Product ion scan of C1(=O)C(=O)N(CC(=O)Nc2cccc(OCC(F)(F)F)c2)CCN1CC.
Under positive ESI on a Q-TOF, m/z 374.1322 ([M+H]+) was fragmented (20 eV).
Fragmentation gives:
127.0870 561
155.0820 420
183.0772 1000
374.1328 145
Collision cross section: 189.0
